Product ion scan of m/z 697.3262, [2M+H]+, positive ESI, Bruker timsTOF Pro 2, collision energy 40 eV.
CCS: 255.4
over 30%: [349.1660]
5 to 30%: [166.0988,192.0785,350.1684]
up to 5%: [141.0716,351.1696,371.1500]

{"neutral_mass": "348.1586", "precursor_ion": "C40H41N8O4+", "formula": "C20H20N4O2", "smiles": "CN(C)C(=O)c1cc(NC(=O)NCc2ccc3ccccc3c2)ccn1"}
